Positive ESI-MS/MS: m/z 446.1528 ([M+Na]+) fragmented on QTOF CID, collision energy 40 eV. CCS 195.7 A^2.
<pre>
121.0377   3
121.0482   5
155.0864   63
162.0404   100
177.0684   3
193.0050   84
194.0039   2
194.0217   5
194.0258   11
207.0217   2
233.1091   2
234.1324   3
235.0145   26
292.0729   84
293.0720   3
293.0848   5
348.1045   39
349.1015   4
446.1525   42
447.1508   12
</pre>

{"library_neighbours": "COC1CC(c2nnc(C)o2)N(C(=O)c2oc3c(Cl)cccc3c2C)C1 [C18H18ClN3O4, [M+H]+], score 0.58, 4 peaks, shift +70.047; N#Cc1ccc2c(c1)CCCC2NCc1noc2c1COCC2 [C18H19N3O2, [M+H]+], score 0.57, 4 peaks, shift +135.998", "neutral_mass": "423.1617", "candidate_formulas": "C14H32Cl2FN5O2S (-0.5 ppm), C14H30N7O2PS2 (-1.0 ppm), C17H31Cl2N5OS (+2.2 ppm), C23H25N3O3S (+4.5 ppm); 157 CHNOPSFCl formulas within 10 ppm", "formula": "C23H25N3O3S", "precursor_ion": "C23H25N3NaO3S+", "smiles": "Cc1cc(NC(=O)CSCC(=O)N(C2CC2)C(C)c2cccc3ccccc23)no1", "name": "N-cyclopropyl-2-({[(5-methyl-1,2-oxazol-3-yl)carbamoyl]methyl}sulfanyl)-N-[1-(naphthalen-1-yl)ethyl]acetamide"}
